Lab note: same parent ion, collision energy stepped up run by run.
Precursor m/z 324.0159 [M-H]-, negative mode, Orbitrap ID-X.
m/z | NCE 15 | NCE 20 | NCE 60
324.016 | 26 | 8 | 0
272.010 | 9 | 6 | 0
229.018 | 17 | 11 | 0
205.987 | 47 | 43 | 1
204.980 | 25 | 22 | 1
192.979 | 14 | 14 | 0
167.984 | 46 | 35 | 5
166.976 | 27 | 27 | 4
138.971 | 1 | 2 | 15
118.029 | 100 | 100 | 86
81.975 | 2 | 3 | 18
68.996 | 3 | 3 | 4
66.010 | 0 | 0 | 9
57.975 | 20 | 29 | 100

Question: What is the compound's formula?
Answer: C12H6F3N5OS
Question: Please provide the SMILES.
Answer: FC(F)(F)c1nnc2sc(Cc3noc4ccccc34)nn12
